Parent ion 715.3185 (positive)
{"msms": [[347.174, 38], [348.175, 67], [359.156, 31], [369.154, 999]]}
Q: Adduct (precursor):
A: [2M+Na]+
Q: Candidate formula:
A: C17H22N4O4
Q: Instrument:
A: Bruker timsTOF Pro 2
Q: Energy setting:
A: 40 eV
Q: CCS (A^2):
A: 254.8
